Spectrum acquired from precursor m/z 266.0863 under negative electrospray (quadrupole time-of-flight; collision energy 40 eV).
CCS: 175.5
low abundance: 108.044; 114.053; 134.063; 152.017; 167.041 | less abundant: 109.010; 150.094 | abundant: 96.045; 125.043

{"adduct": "[M-H]-", "neutral_mass": "267.0929", "fragments": "167.041 C8H9NOS-; 125.043 C7H9S-; 108.044 C6H6NO-; 96.045 C5H6NO-", "formula": "C13H17NO3S", "rdbe": "6", "smiles": "CC(Cc1cccs1)C(=O)N1CCC(C(=O)O)C1", "name": "1-[2-methyl-3-(thiophen-2-yl)propanoyl]pyrrolidine-3-carboxylic acid"}
